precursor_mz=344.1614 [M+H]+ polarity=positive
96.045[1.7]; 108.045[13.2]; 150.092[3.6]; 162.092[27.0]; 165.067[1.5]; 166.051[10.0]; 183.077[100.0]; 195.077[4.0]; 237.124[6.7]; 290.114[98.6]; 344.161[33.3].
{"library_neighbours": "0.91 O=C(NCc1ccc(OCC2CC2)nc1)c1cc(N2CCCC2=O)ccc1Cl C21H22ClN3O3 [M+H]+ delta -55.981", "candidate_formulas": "C18H21N3O4 (+2.7 ppm), C10H26ClN7O2S (-4.7 ppm), C13H27FNO6P (-5.5 ppm), C15H22F5NO2 (-8.6 ppm), C16H20F3N3O2 (+9.8 ppm); 51 CHNOPSFCl formulas within 10 ppm", "formula": "C18H21N3O4", "smiles": "O=C(NCc1ccc(OCC2CC2)nc1)c1ncoc1C1CCCO1", "instrument": "Bruker timsTOF Pro 2", "collision_energy": "20 eV", "ccs": "190.8"}
